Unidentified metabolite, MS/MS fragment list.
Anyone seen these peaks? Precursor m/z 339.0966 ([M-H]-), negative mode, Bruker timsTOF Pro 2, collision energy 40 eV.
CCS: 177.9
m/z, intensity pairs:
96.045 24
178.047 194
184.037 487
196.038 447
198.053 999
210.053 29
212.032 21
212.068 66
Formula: C16H15F3N2O3
Smiles: Cn1c(C(=O)N(CC(=O)O)C2CC2)cc2cc(C(F)(F)F)ccc21
Name: 2-{N-cyclopropyl-1-[1-methyl-5-(trifluoromethyl)-1H-indol-2-yl]formamido}acetic acid
